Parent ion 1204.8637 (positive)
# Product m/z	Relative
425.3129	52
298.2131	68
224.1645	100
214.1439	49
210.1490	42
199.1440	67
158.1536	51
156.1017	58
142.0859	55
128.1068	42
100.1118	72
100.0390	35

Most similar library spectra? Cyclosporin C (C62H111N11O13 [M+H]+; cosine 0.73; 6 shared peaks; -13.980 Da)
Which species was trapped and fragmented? [M+H]+
What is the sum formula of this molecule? C62H113N11O12
What's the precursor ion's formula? C62H114N11O12+
What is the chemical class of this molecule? Organic acids and derivatives / Peptidomimetics
Functional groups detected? lactam, alcohol
Write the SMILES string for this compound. CCCCC(C)C(O)C1C(=O)NC(CC)C(=O)N(C)CC(=O)N(C)C(CC(C)C)C(=O)NC(C(C)C)C(=O)N(C)C(CC(C)C)C(=O)NC(C)C(=O)NC(C)C(=O)N(C)C(CC(C)C)C(=O)N(C)C(CC(C)C)C(=O)N(C)C(C(C)C)C(=O)N1C
Q: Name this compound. Dihydrocyclosporin A
Instrument: Orbitrap ID-X, MSn scans merged into one pseudo-MS2
Energy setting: NCE 20/30/40/60 merged
